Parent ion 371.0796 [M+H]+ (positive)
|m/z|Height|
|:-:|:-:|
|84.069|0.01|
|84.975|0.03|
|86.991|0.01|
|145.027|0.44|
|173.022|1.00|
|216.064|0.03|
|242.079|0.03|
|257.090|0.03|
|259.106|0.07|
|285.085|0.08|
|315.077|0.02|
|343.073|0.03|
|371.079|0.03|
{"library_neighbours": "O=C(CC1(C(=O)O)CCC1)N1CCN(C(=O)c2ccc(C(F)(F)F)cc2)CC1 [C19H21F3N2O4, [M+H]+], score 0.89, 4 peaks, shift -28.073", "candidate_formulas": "C15H22ClF2O2PS (-3.1 ppm), C15H13F3N4O2S (+3.2 ppm), C13H16ClN6O3P (+3.6 ppm), C11H18F4O7S (+3.7 ppm); 168 CHNOPSFCl formulas within 10 ppm", "formula": "C15H13F3N4O2S", "fragments": "285.085 C13H12F3N2O2+, 259.106 C12H14F3N2O+, 145.027 C7H4F3+", "smiles": "FC(F)(F)c1ccc(C(=O)N2CCN(C(=O)c3cnns3)CC2)cc1", "instrument": "Bruker timsTOF Pro 2", "collision_energy": "20/40/60 eV combined", "ccs": "187.8"}
